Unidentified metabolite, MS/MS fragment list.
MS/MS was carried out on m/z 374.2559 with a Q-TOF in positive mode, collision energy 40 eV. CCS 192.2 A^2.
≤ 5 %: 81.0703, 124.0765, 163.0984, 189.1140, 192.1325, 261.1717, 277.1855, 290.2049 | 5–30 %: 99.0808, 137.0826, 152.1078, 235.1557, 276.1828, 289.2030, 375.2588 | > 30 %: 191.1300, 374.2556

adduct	[M+H]+
formula	C20H31N5O2
rdbe	8
groups	lactam; aniline nitrogen; piperidine
smiles	O=C1CCCN1C1CCN(c2nnc(C3CC3)n2CC2CCCCO2)CC1
name	1-(1-{5-cyclopropyl-4-[(oxan-2-yl)methyl]-4H-1,2,4-triazol-3-yl}piperidin-4-yl)pyrrolidin-2-one
